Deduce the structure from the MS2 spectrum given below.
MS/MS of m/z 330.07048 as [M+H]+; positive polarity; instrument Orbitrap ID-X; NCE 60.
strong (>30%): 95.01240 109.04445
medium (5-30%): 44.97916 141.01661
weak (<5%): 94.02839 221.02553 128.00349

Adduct [M+H]+ -> M = 330.07048 - 1.0073 = 329.0632 Da
43 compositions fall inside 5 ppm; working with C16H12FN3O2S (-0.7 ppm; RDBE 12).
Product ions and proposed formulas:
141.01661 C7H6FS+, loss of C9H7N3O2
109.04445 C7H6F+, loss of C9H7N3O2S; fluorobenzyl
95.01240 C5H3O2+, loss of C11H10FN3S
44.97916 CHS+, loss of C15H12FN3O2
All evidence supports C16H12FN3O2S with the connectivity c1cc(NC(=O)c2ccco2)nnc1SCc1ccccc1F.
